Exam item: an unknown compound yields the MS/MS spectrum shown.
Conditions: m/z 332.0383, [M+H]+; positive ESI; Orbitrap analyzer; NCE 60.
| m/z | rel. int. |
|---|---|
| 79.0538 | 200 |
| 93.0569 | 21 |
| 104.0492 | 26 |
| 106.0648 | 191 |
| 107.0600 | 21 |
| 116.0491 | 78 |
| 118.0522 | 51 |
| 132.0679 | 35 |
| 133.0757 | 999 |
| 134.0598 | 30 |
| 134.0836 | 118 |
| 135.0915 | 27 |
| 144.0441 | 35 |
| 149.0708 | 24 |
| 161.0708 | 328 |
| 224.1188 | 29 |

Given [M+H]+, one obtains M = 332.0383 - 1.0073 = 331.0310 Da.
The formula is C15H14BrN3O (-3.0 ppm, RDBE 10).
Fragment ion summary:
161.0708 C9H9N2O+, loss of C6H6BrN
134.0836 C8H10N2+, loss of C7H5BrNO
133.0757 C8H9N2+, loss of C7H6BrNO
116.0491 C8H6N+, loss of C7H9BrN2O
79.0538 C6H7+, loss of C9H8BrN3O
Annotation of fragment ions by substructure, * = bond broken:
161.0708 *C(=O)c1ncnc2c1CCCC2
134.0836 *c1ncnc2c1CCCC2
133.0757 *c1ncnc2c1CCCC2
79.0538 *c1ccccc1*
Matched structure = N-(2-Bromophenyl)-5,6,7,8-tetrahydroquinazoline-4-carboxamide, C15H14BrN3O, O=C(Nc1ccccc1Br)c1ncnc2c1CCCC2
